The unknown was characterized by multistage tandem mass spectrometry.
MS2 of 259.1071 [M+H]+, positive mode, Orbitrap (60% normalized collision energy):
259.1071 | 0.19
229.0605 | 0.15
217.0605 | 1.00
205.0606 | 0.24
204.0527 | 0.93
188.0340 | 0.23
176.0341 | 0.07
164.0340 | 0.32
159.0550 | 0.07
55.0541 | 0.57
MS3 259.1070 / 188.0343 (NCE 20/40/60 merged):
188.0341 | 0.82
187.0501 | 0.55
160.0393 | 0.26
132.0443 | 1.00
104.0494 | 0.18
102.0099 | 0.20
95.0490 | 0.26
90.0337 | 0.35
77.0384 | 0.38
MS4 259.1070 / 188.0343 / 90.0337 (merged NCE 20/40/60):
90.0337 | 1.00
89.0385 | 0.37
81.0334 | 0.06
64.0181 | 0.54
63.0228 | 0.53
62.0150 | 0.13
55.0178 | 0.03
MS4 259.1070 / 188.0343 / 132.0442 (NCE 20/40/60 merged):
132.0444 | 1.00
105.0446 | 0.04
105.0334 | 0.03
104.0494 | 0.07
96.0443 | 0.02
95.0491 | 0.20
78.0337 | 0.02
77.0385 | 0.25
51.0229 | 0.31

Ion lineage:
C14H15N2O3+, minus C4H9N gives C10H6NO3+, minus C2O2 gives C8H6NO+
1. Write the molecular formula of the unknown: C14H14N2O3
2. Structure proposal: O=C(O)c1ccc2c(=O)n3c(nc2c1)CCCCC3
